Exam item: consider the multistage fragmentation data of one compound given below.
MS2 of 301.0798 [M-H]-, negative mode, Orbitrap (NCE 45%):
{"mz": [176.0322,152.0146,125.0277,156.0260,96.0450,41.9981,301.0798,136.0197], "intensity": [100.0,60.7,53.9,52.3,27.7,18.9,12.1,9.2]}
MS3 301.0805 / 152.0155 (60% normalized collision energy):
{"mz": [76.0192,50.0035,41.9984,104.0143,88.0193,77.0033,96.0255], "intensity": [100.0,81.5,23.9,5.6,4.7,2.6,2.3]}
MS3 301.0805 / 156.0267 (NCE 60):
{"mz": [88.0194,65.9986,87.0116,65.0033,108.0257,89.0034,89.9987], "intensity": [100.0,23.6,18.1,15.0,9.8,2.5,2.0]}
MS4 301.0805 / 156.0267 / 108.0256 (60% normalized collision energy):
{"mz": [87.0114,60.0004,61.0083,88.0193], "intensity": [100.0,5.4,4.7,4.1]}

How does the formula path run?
C13H12F3N2O3-, minus C6H9F2NO gives C7H3FNO2-
C13H12F3N2O3-, minus C6H8FNO2 gives C7H4F2NO-, minus CHFO gives C6H3FN-
Question: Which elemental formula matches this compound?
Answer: C13H13F3N2O3
Question: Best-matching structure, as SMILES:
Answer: O=C1CCCC(C(=O)Nc2ccc(OC(F)F)c(F)c2)N1
